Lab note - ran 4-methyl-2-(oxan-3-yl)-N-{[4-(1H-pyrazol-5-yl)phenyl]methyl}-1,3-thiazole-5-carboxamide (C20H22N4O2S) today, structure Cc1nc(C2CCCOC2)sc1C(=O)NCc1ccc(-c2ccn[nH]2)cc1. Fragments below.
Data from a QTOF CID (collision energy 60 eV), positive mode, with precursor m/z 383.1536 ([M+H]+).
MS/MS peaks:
{103.0547 / 4, 112.0221 / 9 [C5H6NS+], 127.0548 / 20, 128.0623 / 49, 130.0675 / 6, 137.0300 / 3 [C7H7NS+], 150.0374 / 4 [C8H8NS+], 157.0765 / 100 [C10H9N2+]}
CCS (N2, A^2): 202.4
